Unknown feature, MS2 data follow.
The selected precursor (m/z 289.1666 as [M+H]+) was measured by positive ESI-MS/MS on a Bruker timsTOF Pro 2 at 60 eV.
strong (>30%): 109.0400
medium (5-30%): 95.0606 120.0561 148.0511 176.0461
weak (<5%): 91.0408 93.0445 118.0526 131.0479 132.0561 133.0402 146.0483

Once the [M+H]+ adduct is accounted for, M = 289.1666 - 1.0073 = 288.1593 Da.
Of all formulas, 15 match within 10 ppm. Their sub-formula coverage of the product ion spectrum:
C12H21FN4O3 -1.5 ppm, 69%
C15H20N4O2 +2.4 ppm, 99%
C13H25N2O3P -3.3 ppm, 69%
C10H21ClN8 +5.4 ppm, 82%
C8H17FN10O +7.8 ppm, 86%
Fragment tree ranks C15H20N4O2 first (+2.4 ppm, RDBE 8).
Product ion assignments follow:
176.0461 C8H6N3O2+, loss of C7H15N
148.0511 C7H6N3O+, loss of C8H15NO
120.0561 C6H6N3+, loss of C9H15NO2
109.0400 C5H5N2O+, loss of C10H16N2O
95.0606 C5H7N2+, loss of C10H14N2O2
In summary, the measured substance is CC(C)C1CC1CNC(=O)c1cc(-c2ccn(C)n2)on1, of composition C15H20N4O2.
